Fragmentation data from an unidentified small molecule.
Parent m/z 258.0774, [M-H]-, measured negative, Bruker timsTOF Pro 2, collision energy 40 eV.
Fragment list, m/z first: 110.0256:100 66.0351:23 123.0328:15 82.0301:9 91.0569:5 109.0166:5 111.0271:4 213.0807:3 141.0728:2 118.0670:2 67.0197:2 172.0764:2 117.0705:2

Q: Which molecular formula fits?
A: C14H13NO4
Q: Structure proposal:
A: O=C(O)c1ccc(CCNC(=O)c2ccco2)cc1
